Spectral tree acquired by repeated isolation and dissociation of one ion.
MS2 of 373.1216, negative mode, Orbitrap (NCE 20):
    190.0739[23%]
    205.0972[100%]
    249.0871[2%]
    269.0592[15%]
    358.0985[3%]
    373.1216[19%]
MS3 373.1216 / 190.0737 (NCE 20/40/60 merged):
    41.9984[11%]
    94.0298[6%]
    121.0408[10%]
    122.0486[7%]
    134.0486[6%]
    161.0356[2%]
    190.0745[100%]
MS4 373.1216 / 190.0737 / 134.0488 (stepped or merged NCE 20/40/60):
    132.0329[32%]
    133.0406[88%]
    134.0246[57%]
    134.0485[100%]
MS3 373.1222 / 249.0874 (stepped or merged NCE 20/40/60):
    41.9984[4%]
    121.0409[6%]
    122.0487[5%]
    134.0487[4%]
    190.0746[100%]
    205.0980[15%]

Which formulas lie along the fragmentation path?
C19H21N2O4S-, minus C9H11O2S gives C10H10N2O2-, minus C3H4O gives C7H6N2O-
1. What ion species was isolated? [M-H]-
2. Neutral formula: C19H22N2O4S
3. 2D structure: COc1ccc(NS(=O)(=O)CCc2ccccc2)cc1N1CCCC1=O
